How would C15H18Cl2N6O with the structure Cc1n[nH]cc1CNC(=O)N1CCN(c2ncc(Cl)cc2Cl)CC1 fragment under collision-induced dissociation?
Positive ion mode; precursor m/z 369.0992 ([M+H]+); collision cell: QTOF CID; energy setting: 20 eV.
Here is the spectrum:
Abundant (>30%): 232.0405 [C9H12Cl2N3+] / 95.0609 [C5H7N2+]
Less abundant (5-30%): 275.0465 [C10H13Cl2N4O+] / 258.0197 [C10H10Cl2N3O+] / 83.0606 [C4H7N2+]
Low abundance (<5%): 287.0454 [C11H13Cl2N4O+] / 273.0327 [C10H11Cl2N4O+] / 230.0256 [C9H10Cl2N3+] / 189.0000 [C7H7Cl2N2+]
